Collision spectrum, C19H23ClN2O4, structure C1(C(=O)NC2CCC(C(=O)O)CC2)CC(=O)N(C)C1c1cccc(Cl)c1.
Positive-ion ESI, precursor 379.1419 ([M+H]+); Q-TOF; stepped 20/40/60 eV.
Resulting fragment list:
m/z 154.0428, 999 (C8H9ClN+); 379.1429, 306 (C19H24ClN2O4+); 210.0683, 154 (C11H13ClNO+); 333.1366, 139 (C18H22ClN2O2+); 151.0325, 92 (C9H8Cl+); 361.1321, 81 (C19H22ClN2O3+); 116.0624, 56 (C9H8+); 253.0748, 44 (C12H14ClN2O2+)
Ion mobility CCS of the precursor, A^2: 202.0
